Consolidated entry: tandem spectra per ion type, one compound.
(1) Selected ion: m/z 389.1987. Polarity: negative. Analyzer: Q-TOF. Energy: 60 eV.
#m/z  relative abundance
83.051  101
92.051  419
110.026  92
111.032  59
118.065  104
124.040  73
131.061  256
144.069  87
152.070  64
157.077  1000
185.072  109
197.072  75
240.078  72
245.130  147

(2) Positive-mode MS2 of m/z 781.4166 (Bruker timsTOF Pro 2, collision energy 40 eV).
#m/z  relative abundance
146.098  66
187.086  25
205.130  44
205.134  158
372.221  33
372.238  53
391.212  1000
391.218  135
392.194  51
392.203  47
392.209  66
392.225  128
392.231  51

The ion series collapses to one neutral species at 390.2060 from 389.1987 as [M-H]-; 390.2047 from 781.4166 as [2M+H]+.
Formula	C23H26N4O2
Fragments	from the [2M+H]+ precursor, 391.212 C23H27N4O2+; 205.134 C12H17N2O+; 146.098 C10H12N+
Smiles	Cc1cccc2[nH]c(CCC(=O)N(C)C3CCCN(c4ccccc4)C3=O)nc12
